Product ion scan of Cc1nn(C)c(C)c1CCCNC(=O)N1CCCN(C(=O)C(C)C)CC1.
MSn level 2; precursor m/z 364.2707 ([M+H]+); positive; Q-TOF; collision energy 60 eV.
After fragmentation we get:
+++, 30-100%: 101.108 123.092 127.087 194.130
++, 5-30%: 73.077 82.066 84.082 98.084 99.056 99.092 109.077 111.092 128.108 151.124
+, 0-5%: 137.108 149.108
Collision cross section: 178.5
